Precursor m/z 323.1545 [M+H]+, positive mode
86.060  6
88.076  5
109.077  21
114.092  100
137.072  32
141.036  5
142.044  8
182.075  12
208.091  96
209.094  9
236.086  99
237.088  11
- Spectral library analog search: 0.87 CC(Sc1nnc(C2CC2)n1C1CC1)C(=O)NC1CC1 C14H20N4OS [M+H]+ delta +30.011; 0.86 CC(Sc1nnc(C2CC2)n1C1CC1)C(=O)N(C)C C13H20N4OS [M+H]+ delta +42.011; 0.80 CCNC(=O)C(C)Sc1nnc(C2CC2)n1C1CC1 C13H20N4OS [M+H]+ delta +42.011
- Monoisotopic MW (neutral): 322.1463
- Molecular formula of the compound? C15H22N4O2S
- Fragmentation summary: 236.086 C11H14N3OS+, 208.091 C10H14N3S+, 182.075 C8H12N3S+, 142.044 C5H8N3S+, 114.092 C6H12NO+
- Annotated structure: CC(Sc1nnc(C2CC2)n1C1CC1)C(=O)N1CCOCC1
- Which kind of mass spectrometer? Bruker timsTOF Pro 2
- Which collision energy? 40 eV
- CCS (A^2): 175.5
